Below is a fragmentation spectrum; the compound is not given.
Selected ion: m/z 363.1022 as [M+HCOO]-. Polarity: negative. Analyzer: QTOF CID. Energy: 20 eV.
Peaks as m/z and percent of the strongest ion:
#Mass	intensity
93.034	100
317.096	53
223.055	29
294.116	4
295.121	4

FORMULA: C16H18N2O3S
SMILES: CCC(COc1ccccc1)NC(=O)c1cc(C(N)=O)cs1
